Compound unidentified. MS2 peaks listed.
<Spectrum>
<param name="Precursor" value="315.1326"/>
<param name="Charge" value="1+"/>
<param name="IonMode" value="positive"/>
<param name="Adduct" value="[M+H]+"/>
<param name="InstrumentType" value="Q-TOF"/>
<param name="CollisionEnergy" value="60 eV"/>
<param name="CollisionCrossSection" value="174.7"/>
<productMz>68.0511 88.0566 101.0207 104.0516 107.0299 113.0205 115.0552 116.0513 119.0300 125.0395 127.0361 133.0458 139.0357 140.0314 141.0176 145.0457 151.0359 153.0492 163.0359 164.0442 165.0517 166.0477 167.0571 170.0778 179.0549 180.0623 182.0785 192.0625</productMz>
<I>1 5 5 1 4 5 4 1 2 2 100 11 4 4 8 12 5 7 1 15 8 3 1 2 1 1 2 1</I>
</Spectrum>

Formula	C15H17F3N2O2
Smiles	Fc1ccc(C2OCCC2NC(=O)C2(F)CCNC2)cc1F
